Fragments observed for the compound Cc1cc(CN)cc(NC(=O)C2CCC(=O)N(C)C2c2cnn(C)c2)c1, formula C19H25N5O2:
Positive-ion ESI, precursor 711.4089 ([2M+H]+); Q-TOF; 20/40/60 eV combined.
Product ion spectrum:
moz <- c(178.0982, 189.0671, 192.1138, 194.1294, 220.1090, 238.1346, 243.1131, 264.1140, 266.1288, 280.1450, 308.1400, 325.1662, 339.1823, 356.2090, 711.4078)
ab <- c(9, 5, 5, 3, 83, 2, 7, 6, 7, 4, 38, 5, 10, 100, 3)
assignment <- c("C9H12N3O+", "C10H9N2O2+", "C10H14N3O+", "C10H16N3O+", "C11H14N3O2+", "C15H16N3+", "C14H15N2O2+", "C16H14N3O+", "C16H16N3O+", "C17H18N3O+", "C18H18N3O2+", "C18H21N4O2+", "C19H23N4O2+", "C19H26N5O2+", NA)
